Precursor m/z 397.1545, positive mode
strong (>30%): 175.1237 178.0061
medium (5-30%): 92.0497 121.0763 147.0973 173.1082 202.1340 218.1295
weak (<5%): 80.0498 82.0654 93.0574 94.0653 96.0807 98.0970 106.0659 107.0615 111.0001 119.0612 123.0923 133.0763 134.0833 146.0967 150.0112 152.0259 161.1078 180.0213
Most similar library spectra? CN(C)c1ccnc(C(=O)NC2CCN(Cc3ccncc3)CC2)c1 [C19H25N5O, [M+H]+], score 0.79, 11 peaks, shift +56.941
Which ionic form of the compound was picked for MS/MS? [M+H]+
Formulas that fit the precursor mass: C18H30Cl2O5 (+0.5 ppm), C20H21ClN6O (+1.7 ppm), C25H23ClF2 (+4.0 ppm), C23H25O4P (-4.6 ppm), C12H28Cl2F2N6S (+7.8 ppm); 137 CHNOPSFCl formulas within 10 ppm
Proposed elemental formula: C20H21ClN6O
Annotate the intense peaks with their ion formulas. 218.1295 C12H16N3O+; 175.1237 C11H15N2+; 173.1082 C11H13N2+; 121.0763 C7H9N2+; 92.0497 C6H6N+
Canonical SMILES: O=C(NC1CCN(Cc2ccncc2)CC1)c1cn(-c2cccc(Cl)c2)nn1
Instrument: Bruker timsTOF Pro 2
Energy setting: 40 eV
Collision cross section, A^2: 204.1
